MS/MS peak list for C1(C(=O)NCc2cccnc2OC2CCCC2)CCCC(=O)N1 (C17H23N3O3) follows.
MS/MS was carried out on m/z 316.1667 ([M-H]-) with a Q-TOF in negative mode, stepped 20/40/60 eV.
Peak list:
(94.0300 22) C5H4NO-; (96.0454 5) C5H6NO-; (119.0254 3) C6H3N2O-; (121.0403 7) C6H5N2O-; (123.0563 11) C6H7N2O-; (141.0675 57) C6H9N2O2-; (248.1043 45) C12H14N3O3-; (316.1676 100) C17H22N3O3-
Ion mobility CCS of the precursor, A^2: 185.7
